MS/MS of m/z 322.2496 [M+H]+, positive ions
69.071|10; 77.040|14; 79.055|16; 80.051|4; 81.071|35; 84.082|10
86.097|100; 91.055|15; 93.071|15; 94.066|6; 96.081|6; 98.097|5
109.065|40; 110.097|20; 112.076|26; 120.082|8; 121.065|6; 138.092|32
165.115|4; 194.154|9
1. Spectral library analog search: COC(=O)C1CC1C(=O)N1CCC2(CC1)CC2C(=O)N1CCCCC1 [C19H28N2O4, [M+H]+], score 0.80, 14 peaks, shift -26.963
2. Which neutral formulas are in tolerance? C11H31N9S (0.0 ppm), C15H32FN3O3 (-1.4 ppm), C18H31N3O2 (+2.2 ppm), C16H30F3N3 (+9.8 ppm); 10 CHNOPSFCl formulas within 10 ppm
3. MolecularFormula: C18H31N3O2
4. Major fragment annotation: 138.092 C8H12NO+, 112.076 C6H10NO+, 110.097 C7H12N+, 109.065 C7H9O+, 93.071 C7H9+, 86.097 C5H12N+, 81.071 C6H9+, 79.055 C6H7+
5. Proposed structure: CC(N)C(C)C(=O)N1CCC2(CC1)CC2C(=O)N1CCCCC1
6. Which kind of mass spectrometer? Bruker timsTOF Pro 2
7. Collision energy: 60 eV
8. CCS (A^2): 178.4
